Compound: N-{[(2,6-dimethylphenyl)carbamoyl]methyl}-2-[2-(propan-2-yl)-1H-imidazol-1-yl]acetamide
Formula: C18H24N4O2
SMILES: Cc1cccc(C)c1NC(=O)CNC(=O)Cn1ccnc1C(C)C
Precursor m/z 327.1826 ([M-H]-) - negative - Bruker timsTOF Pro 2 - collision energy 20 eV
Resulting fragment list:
109.0775 [6] / 149.0721 [11] / 159.0936 [3] / 177.1034 [100] / 203.0825 [3] / 206.0949 [4] / 327.1836 [99]
